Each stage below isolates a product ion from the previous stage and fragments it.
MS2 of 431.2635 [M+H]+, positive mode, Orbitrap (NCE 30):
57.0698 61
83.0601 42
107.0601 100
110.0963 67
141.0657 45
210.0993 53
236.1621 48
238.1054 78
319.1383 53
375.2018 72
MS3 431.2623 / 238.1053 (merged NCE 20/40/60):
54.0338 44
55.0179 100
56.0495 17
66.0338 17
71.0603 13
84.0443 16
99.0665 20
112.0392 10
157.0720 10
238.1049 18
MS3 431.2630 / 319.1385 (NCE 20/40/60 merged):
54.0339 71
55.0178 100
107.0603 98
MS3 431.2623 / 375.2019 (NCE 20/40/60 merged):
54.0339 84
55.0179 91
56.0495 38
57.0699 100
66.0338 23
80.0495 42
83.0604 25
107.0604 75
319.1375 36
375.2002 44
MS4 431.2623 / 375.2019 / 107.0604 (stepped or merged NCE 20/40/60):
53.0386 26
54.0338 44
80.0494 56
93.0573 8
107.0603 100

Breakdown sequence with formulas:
C19H31N10O2+, minus C11H19N3 gives C8H12N7O2+
C19H31N10O2+, minus C8H16 gives C11H15N10O2+
C19H31N10O2+, minus C4H8 gives C15H23N10O2+, minus C9H16N8O2 gives C6H7N2+
{"formula": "C19H30N10O2", "smiles": "CC(C)(C)n1cc(CN(Cc2cn(CC(=O)O)nn2)Cc2cn(C(C)(C)C)nn2)nn1", "name": "BTTAA"}
